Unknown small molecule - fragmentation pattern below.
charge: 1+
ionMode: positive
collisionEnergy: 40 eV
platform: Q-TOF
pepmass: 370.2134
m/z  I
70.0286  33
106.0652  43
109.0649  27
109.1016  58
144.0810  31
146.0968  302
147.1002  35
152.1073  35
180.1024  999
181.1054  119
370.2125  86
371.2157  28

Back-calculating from [M+H]+, 370.2134 - 1.0073 yields a neutral mass of 369.2061 Da.
How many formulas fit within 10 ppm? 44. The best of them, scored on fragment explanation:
C18H28FN3O4 -0.7 ppm, 91%
C21H27N3O3 +2.4 ppm, 91%
C15H28N7O2P +5.2 ppm, 91%
Candidate C21H27N3O3 preferred (+2.4 ppm, RDBE 10); candidates such as C18H28FN3O4 achieve the same coverage only with more heteroatom kinds.
Sub-formulas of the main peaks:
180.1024 C10H14NO2+, loss of C11H14N2O
152.1073 C9H14NO+, loss of C12H14N2O2
146.0968 C10H12N+, loss of C11H16N2O3
106.0652 C7H8N+, loss of C14H20N2O3
70.0286 C3H4NO+, loss of C18H24N2O2
Best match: CC(C(=O)NC1CCN(c2ccccc2)C1)N1C(=O)C2CCCCC2C1=O [C21H27N3O3]
